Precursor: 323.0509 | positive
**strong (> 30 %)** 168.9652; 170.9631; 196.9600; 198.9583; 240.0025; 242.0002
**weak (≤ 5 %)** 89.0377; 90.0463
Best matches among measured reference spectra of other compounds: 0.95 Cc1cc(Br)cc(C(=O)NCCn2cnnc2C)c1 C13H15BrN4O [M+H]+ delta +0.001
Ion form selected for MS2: [M+H]+
What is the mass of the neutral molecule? 322.0429
Identify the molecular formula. C13H15BrN4O
For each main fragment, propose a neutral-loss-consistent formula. 240.0025 C10H11BrNO+; 196.9600 C8H6BrO+; 168.9652 C7H6Br+; 90.0463 C7H6+
Best-matching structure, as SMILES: Cc1c(Br)cccc1C(=O)NCCn1cnnc1C
MS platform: Bruker timsTOF Pro 2
CE: 40 eV
CCS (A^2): 167.5
